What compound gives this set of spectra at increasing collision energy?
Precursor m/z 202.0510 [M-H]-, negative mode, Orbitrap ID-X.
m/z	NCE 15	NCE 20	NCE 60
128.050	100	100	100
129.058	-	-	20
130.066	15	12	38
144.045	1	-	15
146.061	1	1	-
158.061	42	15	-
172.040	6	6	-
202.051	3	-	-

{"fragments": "158.061 C10H8NO-; 144.045 C9H6NO-; 130.066 C9H8N-; 129.058 C9H7N-; 128.050 C9H6N-", "formula": "C11H9NO3", "smiles": "COc1cnc2ccccc2c1C(=O)O", "name": "3-methoxyquinoline-4-carboxylic acid"}
